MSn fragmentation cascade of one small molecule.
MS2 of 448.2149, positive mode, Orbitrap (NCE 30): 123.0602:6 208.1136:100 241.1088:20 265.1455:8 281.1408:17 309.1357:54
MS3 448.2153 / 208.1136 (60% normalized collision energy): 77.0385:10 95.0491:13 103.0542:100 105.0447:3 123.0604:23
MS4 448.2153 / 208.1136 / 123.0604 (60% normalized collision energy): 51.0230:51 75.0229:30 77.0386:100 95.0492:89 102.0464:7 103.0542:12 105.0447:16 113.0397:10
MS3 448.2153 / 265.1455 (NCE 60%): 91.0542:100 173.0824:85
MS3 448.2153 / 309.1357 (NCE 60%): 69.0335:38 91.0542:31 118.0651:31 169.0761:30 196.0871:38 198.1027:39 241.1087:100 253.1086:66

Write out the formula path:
C25H27FN5O2+, minus C13H12N4O gives C12H15FNO+, minus C4H7NO gives C8H8F+
C25H27FN5O2+, minus C8H10FN gives C17H17N4O2+
ADDUCT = [M+H]+
FORMULA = C25H26FN5O2
SMILES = Cc1ccc(-n2cc3c(C)nn(CCCC(=O)NCCc4ccc(F)cc4)c(=O)c3n2)cc1
NAME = K-Ras-PDEdelta-IN-1
